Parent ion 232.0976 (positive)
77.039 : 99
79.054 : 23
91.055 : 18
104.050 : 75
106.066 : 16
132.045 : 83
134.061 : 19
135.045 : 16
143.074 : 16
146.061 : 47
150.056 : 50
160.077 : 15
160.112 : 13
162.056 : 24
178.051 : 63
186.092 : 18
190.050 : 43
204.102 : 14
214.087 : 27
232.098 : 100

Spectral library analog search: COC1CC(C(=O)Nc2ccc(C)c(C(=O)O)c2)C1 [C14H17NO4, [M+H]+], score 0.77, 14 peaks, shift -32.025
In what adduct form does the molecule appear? [M+H-CH3OH]+
Which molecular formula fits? C14H17NO4
Diagnostic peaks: 77.039 = phenyl
Index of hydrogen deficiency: 7
Anyone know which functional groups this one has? carboxylic acid; amide; methoxy; benzene ring
Deduced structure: COC(C(=O)Nc1ccc(C)c(C(=O)O)c1)C1CC1
Exam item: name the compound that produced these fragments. 5-(2-cyclopropyl-2-methoxyacetamido)-2-methylbenzoic acid
Instrument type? Bruker timsTOF Pro 2
Collision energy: stepped 20/40/60 eV
Collision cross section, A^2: 152.5
